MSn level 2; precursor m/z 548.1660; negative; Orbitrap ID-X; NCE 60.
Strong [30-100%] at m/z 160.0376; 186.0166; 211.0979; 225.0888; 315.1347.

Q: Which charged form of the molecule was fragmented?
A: [M+HCOO]-
Q: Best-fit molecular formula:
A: C26H20F3N7O
Q: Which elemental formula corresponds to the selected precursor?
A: C27H21F3N7O3-
Q: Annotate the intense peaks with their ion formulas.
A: 225.0888 C11H9N6-
Q: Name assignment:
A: NVP-BHG712 isomer
Q: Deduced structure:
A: Cc1ccc(C(=O)Nc2cccc(C(F)(F)F)c2)cc1Nc1nc(-c2cccnc2)nc2nn(C)cc12
